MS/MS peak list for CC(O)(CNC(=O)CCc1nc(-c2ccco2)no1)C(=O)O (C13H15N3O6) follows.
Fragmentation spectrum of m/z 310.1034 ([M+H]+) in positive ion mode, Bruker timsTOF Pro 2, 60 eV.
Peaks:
strong (>30%): 74.061 82.030 84.046 96.044 120.045 128.070 138.055
medium (5-30%): 82.066 94.029 110.061 139.060
